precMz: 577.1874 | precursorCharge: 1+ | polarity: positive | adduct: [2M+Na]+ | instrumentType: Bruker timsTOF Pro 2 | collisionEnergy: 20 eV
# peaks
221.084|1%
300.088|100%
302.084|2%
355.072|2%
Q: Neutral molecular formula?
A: C11H19NO5S
Q: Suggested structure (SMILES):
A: O=S(=O)(CC(=O)N1CCCC(C(=O)O)C1)C(C)C
